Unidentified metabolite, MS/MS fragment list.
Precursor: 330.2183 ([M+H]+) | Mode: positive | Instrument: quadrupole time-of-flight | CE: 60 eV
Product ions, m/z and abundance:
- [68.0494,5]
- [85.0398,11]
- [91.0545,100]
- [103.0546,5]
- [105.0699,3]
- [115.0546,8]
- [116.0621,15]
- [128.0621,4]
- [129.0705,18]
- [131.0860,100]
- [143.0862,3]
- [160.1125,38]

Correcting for [M+H]+, the parent compound comes out at 330.2183 - 1.0073 = 329.2110 Da.
Tolerance 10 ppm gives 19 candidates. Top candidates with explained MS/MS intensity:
C12H27N9S 0.0 ppm, 86%
C19H27N3O2 +2.1 ppm, 100%
C12H24FN9O +6.8 ppm, 91%
C14H25F2N7 -8.9 ppm, 87%
C17H26F3N3 +9.5 ppm, 87%
Result: C19H27N3O2 explains the most MS/MS signal at +2.1 ppm, RDBE 8.
My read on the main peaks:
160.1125 C11H14N+, loss of C8H14N2O2
131.0860 C10H11+, loss of C9H17N3O2
129.0705 C10H9+, loss of C9H19N3O2
116.0621 C9H8+, loss of C10H20N3O2
115.0546 C9H7+, loss of C10H21N3O2
91.0545 C7H7+, loss of C12H21N3O2; benzyl/tropylium
85.0398 C3H5N2O+, loss of C16H23NO
Which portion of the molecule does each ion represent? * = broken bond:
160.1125 *CN1CCC(c2ccccc2)C1
131.0860 *CCC(C*)c1ccccc1
129.0705 *CCC(C*)c1ccccc1
91.0545 *C(*)c1ccccc1
The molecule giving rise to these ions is O=C(CN1CCC(c2ccccc2)C1)NC(=O)NC1CCCCC1 (C19H27N3O2).
